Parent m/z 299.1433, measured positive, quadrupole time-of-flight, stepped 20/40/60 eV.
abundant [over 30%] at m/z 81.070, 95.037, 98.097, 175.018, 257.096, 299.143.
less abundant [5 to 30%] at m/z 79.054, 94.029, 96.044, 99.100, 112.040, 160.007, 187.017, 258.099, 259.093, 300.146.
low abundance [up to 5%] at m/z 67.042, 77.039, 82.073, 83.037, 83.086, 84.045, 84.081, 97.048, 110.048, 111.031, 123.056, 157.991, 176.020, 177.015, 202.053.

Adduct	[M+H]+
Precursor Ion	C14H23N2O3S+
Formula	C14H22N2O3S
Rdbe	5
Smiles	CC(C)Oc1cncc(S(=O)(=O)N2CCCC2(C)C)c1
Name	3-[(2,2-dimethylpyrrolidin-1-yl)sulfonyl]-5-(propan-2-yloxy)pyridine
